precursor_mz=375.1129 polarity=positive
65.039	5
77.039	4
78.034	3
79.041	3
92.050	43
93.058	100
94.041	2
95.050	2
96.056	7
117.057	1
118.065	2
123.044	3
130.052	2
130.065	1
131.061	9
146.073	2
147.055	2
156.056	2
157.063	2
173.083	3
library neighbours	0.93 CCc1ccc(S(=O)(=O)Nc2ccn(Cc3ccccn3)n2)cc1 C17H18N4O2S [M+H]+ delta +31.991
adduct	[M+H]+
candidate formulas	C17H18N4O4S (+2.0 ppm), C14H24F2O5S2 (+6.2 ppm), C7H19ClF4N8OS (+7.8 ppm); 137 CHNOPSFCl formulas within 10 ppm
formula	C17H18N4O4S
diagnostic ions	77.039 = phenyl
smiles	COc1ccc(S(=O)(=O)Nc2ccn(Cc3ccccn3)n2)cc1OC
instrument	Bruker timsTOF Pro 2
collision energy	60 eV
ccs	187.4
